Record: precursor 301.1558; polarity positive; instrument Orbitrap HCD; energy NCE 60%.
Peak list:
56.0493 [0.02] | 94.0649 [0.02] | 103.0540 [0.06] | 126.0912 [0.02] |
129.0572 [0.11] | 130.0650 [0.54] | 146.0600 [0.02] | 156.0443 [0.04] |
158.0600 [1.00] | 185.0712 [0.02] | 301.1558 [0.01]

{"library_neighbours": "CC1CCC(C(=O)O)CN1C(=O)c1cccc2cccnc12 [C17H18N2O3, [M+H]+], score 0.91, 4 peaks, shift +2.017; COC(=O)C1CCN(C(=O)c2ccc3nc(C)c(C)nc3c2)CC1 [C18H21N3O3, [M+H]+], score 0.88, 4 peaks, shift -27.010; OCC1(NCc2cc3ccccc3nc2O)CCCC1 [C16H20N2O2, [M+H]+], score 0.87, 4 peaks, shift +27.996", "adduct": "[M+H]+", "formula": "C17H20N2O3", "precursor_ion": "C17H21N2O3+", "fragments": "158.0600 C10H8NO+, 156.0443 C10H6NO+, 130.0650 C9H8N+, 129.0572 C9H7N+", "groups": "amide, alcohol, methoxy, benzene ring, pyridine, piperidine", "smiles": "COCC1(O)CCN(C(=O)c2cccc3cnccc23)CC1"}
